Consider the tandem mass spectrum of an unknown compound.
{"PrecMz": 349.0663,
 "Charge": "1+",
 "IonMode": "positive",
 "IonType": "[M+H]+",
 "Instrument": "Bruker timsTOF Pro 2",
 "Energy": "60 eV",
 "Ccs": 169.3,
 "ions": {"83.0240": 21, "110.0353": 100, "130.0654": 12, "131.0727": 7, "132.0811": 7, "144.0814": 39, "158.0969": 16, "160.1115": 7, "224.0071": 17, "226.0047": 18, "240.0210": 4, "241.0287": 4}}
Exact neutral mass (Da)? 348.0586. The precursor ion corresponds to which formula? C15H18BrN4O+. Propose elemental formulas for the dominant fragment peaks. 224.0071 C10H11BrN+, 160.1115 C11H14N+, 158.0969 C11H12N+, 110.0353 C4H4N3O+. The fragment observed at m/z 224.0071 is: C10H11BrN+. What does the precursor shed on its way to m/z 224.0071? C5H7N3O. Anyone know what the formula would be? C15H17BrN4O. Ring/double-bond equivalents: 9. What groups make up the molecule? amide; benzene ring; aryl bromide. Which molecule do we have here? 6-bromo-8-ethyl-1-(1-methyl-1H-1,2,4-triazole-3-carbonyl)-1,2,3,4-tetrahydroquinoline. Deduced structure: CCc1cc(Br)cc2c1N(C(=O)c1ncn(C)n1)CCC2.
